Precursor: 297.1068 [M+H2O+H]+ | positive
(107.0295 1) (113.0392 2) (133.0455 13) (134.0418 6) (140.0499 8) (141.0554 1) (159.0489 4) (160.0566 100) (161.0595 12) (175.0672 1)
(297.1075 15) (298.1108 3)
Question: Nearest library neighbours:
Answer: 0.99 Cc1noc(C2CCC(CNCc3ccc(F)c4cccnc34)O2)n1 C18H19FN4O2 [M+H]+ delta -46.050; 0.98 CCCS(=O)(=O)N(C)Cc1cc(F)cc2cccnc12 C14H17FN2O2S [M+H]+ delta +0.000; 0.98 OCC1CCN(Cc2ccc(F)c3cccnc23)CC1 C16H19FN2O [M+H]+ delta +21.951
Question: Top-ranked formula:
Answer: C11H13F3N2O3
Question: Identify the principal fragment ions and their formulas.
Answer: 160.0566 C7H8F2NO+, 159.0489 C7H7F2NO+
Question: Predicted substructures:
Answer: amide; methoxy; pyridine; trifluoromethyl
Question: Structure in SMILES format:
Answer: COCCC(=O)Nc1cccn(CC(F)(F)F)c1=O
Question: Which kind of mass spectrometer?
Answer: Bruker timsTOF Pro 2
Question: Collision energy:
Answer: 20/40/60 eV combined
Question: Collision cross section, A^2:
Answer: 161.2
